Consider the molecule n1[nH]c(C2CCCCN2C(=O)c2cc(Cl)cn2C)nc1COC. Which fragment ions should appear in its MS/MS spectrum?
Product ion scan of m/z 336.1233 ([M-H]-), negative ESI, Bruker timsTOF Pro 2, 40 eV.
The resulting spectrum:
strong (>30%): 178.099 [C9H12N3O-] 221.105 [C10H13N4O2-]
medium (5-30%): 114.011 [C5H5ClN-] 146.072 [C8H8N3-] 147.079 148.088 [C8H10N3-] 151.075 157.017 [C6H6ClN2O-] 336.123 [C15H19ClN5O2-]
weak (<5%): 92.050 [C6H6N-] 118.065 132.058 [C7H6N3-] 162.068 [C8H8N3O-] 166.101
Collision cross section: 180.1
